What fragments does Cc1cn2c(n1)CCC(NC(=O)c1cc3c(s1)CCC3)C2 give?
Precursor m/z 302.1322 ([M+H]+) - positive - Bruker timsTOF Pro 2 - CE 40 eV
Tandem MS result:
95.0611 : 3% C5H7N2+; 96.0686 : 6% C5H8N2+; 109.0766 : 4% C6H9N2+; 120.0688 : 3% C7H8N2+; 133.0766 : 6% C8H9N2+;
135.0923 : 37% C8H11N2+; 151.0217 : 100% C8H7OS+; 153.1027 : 18%; 178.0980 : 3% C9H12N3O+; 302.1334 : 17% C16H20N3OS+
